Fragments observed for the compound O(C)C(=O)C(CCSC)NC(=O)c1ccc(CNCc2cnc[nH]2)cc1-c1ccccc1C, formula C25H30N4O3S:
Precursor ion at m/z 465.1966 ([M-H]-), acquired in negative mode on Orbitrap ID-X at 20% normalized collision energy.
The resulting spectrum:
353.1310/908
385.1573/665
433.1689/1000
465.1950/518
